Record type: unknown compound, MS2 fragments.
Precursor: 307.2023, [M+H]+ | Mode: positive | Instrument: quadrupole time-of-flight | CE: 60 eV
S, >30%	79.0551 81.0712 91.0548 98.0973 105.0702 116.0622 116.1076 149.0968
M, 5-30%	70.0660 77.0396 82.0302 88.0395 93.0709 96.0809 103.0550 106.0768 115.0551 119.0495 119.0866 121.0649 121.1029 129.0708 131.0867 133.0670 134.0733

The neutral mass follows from [M+H]+ as 307.2023 - 1.0073 = 306.1950 Da.
For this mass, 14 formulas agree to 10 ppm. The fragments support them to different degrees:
C17H26N2O3 +2.2 ppm, 99%
C11H27N6O2P +5.6 ppm, 54%
C15H23FN6 -5.9 ppm, 94%
C15H23FN6 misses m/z 82.0302; C17H26N2O3 gets it as C4H4NO+.
The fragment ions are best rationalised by C17H26N2O3 (delta +2.2 ppm, RDBE 6).
My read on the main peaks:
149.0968 C10H13O+, loss of C7H14N2O2
116.1076 C6H14NO+, loss of C11H13NO2
116.0622 C9H8+, loss of C8H19N2O3
105.0702 C8H9+, loss of C9H18N2O3
98.0973 C6H12N+, loss of C11H15NO3
91.0548 C7H7+, loss of C10H20N2O3; benzyl/tropylium
81.0712 C6H9+, loss of C11H18N2O3
Which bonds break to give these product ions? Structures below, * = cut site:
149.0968 *CCc1cc(C)c(O)c(C)c1
116.1076 *N1CCCC(CO)C1
116.0622 *Cc1cc(C)c(*)c(C)c1
105.0702 *c1cc(C)c(*)c(C)c1
Result: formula C17H26N2O3, SMILES Cc1cc(CCNC(=O)N2CCCC(CO)C2)cc(C)c1O
